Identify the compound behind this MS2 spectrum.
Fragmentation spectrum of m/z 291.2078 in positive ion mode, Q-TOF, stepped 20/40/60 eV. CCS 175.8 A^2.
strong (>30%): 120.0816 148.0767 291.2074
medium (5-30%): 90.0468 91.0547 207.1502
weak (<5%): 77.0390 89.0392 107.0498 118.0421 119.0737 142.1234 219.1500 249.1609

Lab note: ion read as [M+H]+, so M = 291.2078 - 1.0073 = 290.2005 Da.
Accurate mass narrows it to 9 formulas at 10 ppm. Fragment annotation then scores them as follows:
C17H26N2O2 +3.8 ppm, 100%
C12H27ClN6 +6.7 ppm, 48%
C10H23FN8O +9.1 ppm, 19%
m/z 142.1234 cannot arise from C12H27ClN6, but from C17H26N2O2 it is readily C8H16NO+.
Fragment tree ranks C17H26N2O2 first (+3.8 ppm, RDBE 6).
Reading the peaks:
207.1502 C12H19N2O+, loss of C5H8O
148.0767 C9H10NO+, loss of C8H17NO
120.0816 C8H10N+, loss of C9H17NO2
118.0421 C8H6O+, loss of C9H21N2O
107.0498 C7H7O+, loss of C10H20N2O
91.0547 C7H7+, loss of C10H20N2O2; benzyl/tropylium
90.0468 C7H6+, loss of C10H21N2O2
Cleaved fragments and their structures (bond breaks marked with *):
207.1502 *N(Cc1ccc(C(=O)NC)cc1)C(C)C
148.0767 *Cc1ccc(C(=O)NC)cc1
118.0421 *Cc1ccc(C(*)=O)cc1
107.0498 *C(=O)c1ccc(*)cc1
Candidate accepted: CNC(=O)c1ccc(CN(C(C)C)C2CCOCC2)cc1, C17H26N2O2.
